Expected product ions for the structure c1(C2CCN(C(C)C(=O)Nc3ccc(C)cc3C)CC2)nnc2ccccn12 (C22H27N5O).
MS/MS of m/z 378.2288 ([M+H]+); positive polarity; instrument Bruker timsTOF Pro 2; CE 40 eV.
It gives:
mz, Relative intensity, Annotation
110.0969, 100.0, C7H12N+
229.1454, 94.4, C13H17N4+
186.1036, 8.0, C11H12N3+
172.0877, 7.9, C10H10N3+
